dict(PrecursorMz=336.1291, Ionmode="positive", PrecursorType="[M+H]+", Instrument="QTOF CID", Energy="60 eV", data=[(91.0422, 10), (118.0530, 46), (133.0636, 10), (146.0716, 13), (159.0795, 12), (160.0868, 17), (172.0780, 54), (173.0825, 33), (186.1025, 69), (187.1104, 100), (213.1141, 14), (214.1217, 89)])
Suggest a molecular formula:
C18H17N5S
What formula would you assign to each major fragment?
214.1217 C12H14N4+; 213.1141 C12H13N4+; 187.1104 C11H13N3+; 186.1025 C11H12N3+; 173.0825 C9H9N4+
Proposed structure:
N#Cc1csc(CNc2ccc(-c3nnc4n3CCCC4)cc2)c1
